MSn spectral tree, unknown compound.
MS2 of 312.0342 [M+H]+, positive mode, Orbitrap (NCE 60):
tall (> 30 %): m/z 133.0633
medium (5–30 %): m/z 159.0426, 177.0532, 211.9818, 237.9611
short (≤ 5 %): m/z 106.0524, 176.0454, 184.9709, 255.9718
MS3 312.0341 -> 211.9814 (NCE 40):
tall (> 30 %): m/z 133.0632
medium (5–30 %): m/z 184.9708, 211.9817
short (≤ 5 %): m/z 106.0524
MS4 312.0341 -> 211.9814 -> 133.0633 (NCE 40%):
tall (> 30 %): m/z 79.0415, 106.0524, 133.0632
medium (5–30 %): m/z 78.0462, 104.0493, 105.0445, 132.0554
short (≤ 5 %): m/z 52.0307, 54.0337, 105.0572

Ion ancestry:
C12H15BrN3O2+ -(C5H8O2)-> C7H7BrN3+ -(Br)-> C7H7N3+
Deduce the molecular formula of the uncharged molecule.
C12H14BrN3O2
Structure, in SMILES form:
c12cc(Br)c(NC(=O)OC(C)(C)C)cc1cn[nH]2
